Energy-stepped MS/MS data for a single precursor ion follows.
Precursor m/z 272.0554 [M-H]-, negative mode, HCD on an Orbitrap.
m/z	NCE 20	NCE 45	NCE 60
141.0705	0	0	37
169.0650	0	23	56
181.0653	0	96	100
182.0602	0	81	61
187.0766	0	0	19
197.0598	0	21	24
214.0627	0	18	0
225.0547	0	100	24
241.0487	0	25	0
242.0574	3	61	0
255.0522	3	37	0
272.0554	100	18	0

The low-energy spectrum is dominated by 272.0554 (C14H10NO5-), the high-energy spectrum by 181.0653 (C13H9O-).
Peak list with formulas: 255.0522 C14H9NO4-, 242.0574 C14H10O4-, 241.0487 C14H9O4-, 225.0547 C14H9O3-, 214.0627 C13H10O3-, 197.0598 C13H9O2-, 181.0653 C13H9O-, 169.0650 C12H9O-. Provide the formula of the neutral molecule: C14H11NO5. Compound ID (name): Tolcapone. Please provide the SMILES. Oc1c(O)cc(C(=O)c2ccc(C)cc2)cc1[N+](=O)[O-].
